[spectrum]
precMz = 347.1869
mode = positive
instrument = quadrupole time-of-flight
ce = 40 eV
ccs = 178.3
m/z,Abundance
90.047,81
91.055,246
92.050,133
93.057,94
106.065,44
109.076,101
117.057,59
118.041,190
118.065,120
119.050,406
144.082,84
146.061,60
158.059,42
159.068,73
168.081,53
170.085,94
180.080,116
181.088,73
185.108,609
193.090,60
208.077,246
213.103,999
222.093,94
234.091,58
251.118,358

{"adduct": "[M+H]+", "candidate_formulas": "C21H22N4O (+0.8 ppm), C18H23FN4O2 (-2.5 ppm), C10H24F2N6O5 (+5.8 ppm), C19H32Cl2O (-9.8 ppm); 46 CHNOPSFCl formulas within 10 ppm", "formula": "C21H22N4O", "precursor_ion": "C21H23N4O+", "fragments": "251.118 C16H15N2O+, 213.103 C13H13N2O+, 208.077 C14H10NO+, 185.108 C12H13N2+, 119.050 C8H7O+, 118.065 C8H8N+, 92.050 C6H6N+, 91.055 C7H7+", "smiles": "Cc1cc(C)n(Cc2cccc(C(=O)NC3CC3c3cccnc3)c2)n1"}
